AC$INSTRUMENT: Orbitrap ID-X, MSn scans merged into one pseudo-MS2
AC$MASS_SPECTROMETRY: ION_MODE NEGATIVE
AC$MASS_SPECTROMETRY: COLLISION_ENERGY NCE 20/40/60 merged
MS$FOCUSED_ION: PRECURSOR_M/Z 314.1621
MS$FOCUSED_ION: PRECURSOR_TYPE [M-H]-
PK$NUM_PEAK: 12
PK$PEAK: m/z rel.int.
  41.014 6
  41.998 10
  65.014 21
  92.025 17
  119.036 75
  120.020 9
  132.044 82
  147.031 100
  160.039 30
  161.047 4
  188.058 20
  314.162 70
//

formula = C16H21N5O2
smiles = CC(C)(C)C1CCN(C(=O)c2nc3cncnc3[nH]c2=O)CC1
